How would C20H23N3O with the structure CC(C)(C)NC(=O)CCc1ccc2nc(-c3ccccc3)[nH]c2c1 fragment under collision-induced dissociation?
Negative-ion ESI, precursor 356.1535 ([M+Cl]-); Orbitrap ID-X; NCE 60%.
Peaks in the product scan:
strong (>30%): 206.0839 264.1131 320.1757
medium (5-30%): 219.0920 238.0737
weak (<5%): 221.1077 247.0875
